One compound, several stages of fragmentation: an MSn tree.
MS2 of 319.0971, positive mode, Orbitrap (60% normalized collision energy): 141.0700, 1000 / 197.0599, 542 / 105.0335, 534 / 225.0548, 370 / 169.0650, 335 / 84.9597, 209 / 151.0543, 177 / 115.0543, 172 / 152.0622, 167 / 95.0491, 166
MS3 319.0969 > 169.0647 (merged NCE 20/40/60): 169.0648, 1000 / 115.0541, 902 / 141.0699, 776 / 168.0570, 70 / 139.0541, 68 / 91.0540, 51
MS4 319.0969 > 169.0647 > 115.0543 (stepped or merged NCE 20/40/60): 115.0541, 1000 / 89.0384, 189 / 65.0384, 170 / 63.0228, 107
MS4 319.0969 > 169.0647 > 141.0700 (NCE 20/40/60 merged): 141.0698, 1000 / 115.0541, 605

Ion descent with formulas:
C20H15O4+ -(C8H6O3)-> C12H9O+ -(C3H2O)-> C9H7+
C20H15O4+ -(C8H6O3)-> C12H9O+ -(CO)-> C11H9+
ADDUCT	[M+H]+
FORMULA	C20H14O4
CLASS	Benzofurans / Benzofuranones
SMILES	O=C1OC(c2ccc(O)cc2)(c2ccc(O)cc2)c2ccccc21
NAME	phenolphthalein
